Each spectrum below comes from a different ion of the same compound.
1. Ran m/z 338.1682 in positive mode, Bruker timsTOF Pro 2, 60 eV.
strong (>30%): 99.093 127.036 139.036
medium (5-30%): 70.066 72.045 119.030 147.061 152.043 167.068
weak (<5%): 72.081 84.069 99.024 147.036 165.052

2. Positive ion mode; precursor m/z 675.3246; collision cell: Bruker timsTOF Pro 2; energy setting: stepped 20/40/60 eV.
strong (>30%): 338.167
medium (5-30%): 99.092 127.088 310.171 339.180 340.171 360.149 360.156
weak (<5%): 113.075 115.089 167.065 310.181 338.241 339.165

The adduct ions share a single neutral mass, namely 337.1609 from 338.1682 as [M+H]+, 337.1587 from 675.3246 as [2M+H]+.
What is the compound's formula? C17H21F2N3O2
Which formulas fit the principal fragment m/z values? from the [M+H]+ precursor, 167.068 C10H9F2+, 139.036 C8H5F2+, 127.036 C7H5F2+, 99.093 C5H11N2+, 70.066 C4H8N+
In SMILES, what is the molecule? CN1CCN(CC(=O)NCC2(c3ccc(F)cc3F)CC2)CC1=O
